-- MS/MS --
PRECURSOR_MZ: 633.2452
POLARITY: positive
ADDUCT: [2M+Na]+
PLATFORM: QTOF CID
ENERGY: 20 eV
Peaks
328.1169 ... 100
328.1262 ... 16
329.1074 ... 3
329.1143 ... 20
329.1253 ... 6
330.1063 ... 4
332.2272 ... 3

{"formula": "C17H15N5O", "fragments": "328.1169 C17H15N5NaO+"}
